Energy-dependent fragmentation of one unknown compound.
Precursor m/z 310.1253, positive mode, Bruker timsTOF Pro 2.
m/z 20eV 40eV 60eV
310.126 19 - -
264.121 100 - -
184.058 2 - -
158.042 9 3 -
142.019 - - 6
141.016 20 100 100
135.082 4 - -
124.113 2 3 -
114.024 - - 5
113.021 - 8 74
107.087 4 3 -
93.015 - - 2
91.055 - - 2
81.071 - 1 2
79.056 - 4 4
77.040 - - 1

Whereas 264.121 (C15H16F2NO+) is the most intense fragment under gentle conditions, 141.016 (C7H3F2O+) prevails under harsh ones.
Adduct: [M+H]+
Fragments: 264.121 C15H16F2NO+; 141.016 C7H3F2O+; 113.021 C6H3F2+
Formula: C16H17F2NO3
Smiles: O=C(O)C1CC2CCCCC2N1C(=O)c1cccc(F)c1F
